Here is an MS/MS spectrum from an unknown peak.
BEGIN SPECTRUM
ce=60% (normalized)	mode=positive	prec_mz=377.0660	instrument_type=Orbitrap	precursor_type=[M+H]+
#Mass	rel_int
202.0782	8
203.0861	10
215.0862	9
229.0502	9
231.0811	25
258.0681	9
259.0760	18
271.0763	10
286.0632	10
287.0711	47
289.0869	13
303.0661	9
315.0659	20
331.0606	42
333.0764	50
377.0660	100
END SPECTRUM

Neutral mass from [M+H]+: 377.0660 - 1.0073 = 376.0587 Da.
The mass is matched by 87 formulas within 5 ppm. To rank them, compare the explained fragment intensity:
C12H14FN4O7P +0.8 ppm, 100%
C21H12O7 +1.1 ppm, 100%
C10H16F3N4O4PS +1.4 ppm, 100%
C13H13F5O7 +1.5 ppm, 97%
Coverage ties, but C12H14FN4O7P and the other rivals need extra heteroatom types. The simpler C21H12O7 is right (+1.1 ppm; RDBE 16).
Top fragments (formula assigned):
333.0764 C20H13O5+, loss of carbon dioxide (CO2)
331.0606 C20H11O5+, loss of formic acid (or H2O + CO) (CH2O2)
315.0659 C20H11O4+, loss of CH2O3
287.0711 C19H11O3+, loss of C2H2O4
259.0760 C18H11O2+, loss of C3H2O5
What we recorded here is 5-Carboxyfluorescein, with formula C21H12O7 and SMILES O=C(O)c1ccc2c(c1)C(=O)OC21c2ccc(O)cc2Oc2cc(O)ccc21.
